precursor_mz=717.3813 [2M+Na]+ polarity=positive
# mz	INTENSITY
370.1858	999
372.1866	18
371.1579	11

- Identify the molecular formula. C17H25N5O3
- Give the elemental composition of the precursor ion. C34H50N10NaO6+
- How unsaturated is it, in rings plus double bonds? 8
- MS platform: Bruker timsTOF Pro 2
- Which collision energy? 60 eV
- Collision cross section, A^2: 275.1
